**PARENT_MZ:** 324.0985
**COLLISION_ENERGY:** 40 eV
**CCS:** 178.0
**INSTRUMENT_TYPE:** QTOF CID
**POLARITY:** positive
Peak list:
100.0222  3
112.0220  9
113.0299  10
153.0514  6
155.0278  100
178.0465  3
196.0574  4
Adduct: [M+H]+
Formula: C15H15F2N3OS
Smiles: Cc1ncc(CNC(=O)N2CCc3c(F)ccc(F)c3C2)s1
